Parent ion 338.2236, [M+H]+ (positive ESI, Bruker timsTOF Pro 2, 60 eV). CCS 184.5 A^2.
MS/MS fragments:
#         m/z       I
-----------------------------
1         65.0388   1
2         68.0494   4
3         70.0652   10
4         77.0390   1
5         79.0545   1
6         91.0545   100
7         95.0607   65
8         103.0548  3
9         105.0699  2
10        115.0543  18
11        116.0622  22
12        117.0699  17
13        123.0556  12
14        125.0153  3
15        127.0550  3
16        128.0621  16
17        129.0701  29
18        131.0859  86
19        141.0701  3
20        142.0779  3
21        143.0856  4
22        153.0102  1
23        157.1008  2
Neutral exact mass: 337.2154. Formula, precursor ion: C21H28N3O+. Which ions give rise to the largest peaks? 131.0859 C10H11+; 95.0607 C5H7N2+; 91.0545 C7H7+. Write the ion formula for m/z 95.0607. C5H7N2+. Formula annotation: C21H27N3O. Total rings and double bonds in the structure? 10. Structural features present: amide, benzene ring, pyrrolidine, pyrazole. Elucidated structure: Cn1cc(CC(=O)N2CCCC2CC2CCCc3ccccc32)cn1.
